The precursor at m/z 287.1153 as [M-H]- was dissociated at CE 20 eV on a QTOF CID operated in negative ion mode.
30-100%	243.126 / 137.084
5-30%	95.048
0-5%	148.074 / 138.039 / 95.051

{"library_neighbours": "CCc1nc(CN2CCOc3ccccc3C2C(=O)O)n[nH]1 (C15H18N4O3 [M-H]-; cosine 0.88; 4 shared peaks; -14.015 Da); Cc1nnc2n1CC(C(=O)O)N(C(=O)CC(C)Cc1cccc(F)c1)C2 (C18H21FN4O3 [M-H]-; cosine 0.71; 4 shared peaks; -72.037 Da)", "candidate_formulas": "C13H24Cl2F2 (+0.9 ppm), C14H16N4O3 (+1.2 ppm), C7H22ClN6O2P (-1.6 ppm), C13H20O7 (+5.8 ppm); 29 CHNOPSFCl formulas within 10 ppm", "formula": "C14H16N4O3", "precursor_ion": "C14H15N4O3-", "neutral_losses": "CO2 (carbon dioxide) to 243.126", "smiles": "Cc1n[nH]c(CN2CCOc3ccccc3C2C(=O)O)n1"}
